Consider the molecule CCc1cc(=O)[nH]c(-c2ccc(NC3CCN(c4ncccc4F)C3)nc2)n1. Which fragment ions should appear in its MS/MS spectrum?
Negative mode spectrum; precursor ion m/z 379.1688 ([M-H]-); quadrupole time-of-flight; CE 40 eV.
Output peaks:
intense [above 30% of base peak] | 213.0786 379.1679 215.0939
moderate [5-30%] | 186.0672 239.0949 255.1252 214.0982
faint [below 5%] | 253.1096 267.1240 188.0847 364.1434 226.0921 91.0296
